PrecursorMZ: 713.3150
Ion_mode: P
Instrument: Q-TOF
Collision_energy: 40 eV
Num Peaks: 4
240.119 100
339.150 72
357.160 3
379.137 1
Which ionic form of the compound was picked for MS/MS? [2M+H]+. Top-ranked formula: C20H21FN2O3. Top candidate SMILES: Cc1ccc(N2CC(C(=O)NCc3cccc(CO)c3)CC2=O)c(F)c1.
